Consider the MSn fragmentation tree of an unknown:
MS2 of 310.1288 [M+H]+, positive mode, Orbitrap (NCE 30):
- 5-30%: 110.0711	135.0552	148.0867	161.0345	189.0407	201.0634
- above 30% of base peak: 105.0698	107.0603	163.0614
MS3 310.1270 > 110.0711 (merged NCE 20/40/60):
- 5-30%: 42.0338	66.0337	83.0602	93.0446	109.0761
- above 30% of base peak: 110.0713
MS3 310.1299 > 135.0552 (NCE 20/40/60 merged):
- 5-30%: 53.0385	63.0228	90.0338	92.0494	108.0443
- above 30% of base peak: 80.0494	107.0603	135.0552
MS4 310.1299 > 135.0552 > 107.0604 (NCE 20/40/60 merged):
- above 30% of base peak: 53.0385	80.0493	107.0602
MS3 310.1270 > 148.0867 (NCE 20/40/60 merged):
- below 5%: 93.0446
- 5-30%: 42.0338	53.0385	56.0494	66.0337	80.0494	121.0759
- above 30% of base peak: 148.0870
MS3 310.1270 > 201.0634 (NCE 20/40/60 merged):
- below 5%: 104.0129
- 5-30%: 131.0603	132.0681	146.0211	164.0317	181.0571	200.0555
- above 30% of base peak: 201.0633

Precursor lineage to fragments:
C16H16N5O2+ -(C7H9O)-> C9H7N5O+
formula: C16H15N5O2
smiles: O=C(NCCc1ccccc1)Nc1ccc2[nH]nnc(=O)c2c1
